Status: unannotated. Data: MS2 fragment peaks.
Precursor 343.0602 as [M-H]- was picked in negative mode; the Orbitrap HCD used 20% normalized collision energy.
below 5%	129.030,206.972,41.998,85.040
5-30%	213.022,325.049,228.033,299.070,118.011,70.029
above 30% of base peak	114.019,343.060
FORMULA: C13H16N2O7S
SMILES: NC(=O)CC(NS(=O)(=O)c1ccc2c(c1)OCCCO2)C(=O)O
